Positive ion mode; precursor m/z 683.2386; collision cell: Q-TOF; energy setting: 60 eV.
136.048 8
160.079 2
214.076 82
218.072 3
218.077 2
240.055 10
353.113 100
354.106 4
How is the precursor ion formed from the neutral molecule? [2M+Na]+
Neutral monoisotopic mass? 330.1241
What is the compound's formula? C15H15FN6O2
Translate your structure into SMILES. c1(NC(=O)NCc2noc(C)n2)cc(C)n(-c2cccc(F)c2)n1
